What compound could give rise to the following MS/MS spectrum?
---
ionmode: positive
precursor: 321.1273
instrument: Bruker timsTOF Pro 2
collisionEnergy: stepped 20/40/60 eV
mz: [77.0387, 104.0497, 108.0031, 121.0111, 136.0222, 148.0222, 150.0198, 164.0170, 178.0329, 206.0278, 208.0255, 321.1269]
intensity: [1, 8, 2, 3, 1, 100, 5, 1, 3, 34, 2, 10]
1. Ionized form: [M+H]+
2. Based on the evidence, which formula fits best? C16H20N2O3S
3. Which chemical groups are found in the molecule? amide; benzene ring; morpholine; thiazole
4. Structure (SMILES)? c1ccc2nc(COCC(=O)N3CCOC(CC)C3)sc2c1
